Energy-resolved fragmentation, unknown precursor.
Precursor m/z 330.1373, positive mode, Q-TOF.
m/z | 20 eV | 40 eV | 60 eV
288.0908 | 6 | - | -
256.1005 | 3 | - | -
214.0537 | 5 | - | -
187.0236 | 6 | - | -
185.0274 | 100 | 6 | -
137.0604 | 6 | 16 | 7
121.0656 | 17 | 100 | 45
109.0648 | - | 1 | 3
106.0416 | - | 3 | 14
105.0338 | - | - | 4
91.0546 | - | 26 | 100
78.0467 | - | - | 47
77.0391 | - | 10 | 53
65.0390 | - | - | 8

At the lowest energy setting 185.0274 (C8H9O3S+) is the base peak; at the highest, 91.0546 (C7H7+) is.
Which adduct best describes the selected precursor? [M+H]+
What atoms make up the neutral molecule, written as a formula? C15H23NO5S
Structure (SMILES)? CCOC(=O)CN(C(C)C)S(=O)(=O)c1ccc(OC)cc1C
